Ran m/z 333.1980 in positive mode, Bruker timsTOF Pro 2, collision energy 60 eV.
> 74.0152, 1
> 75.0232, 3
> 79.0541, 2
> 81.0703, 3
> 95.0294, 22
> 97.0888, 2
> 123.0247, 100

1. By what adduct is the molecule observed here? [M+H-H2O]+
2. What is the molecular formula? C19H27FN2O3
3. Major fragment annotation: 123.0247 C7H4FO+, 95.0294 C6H4F+, 75.0232 C6H3+
4. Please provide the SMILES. CC(C)C(NC(=O)c1ccccc1F)C(=O)N(C)CC1(O)CCCC1
5. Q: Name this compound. 2-[(2-fluorophenyl)formamido]-N-[(1-hydroxycyclopentyl)methyl]-N,3-dimethylbutanamide
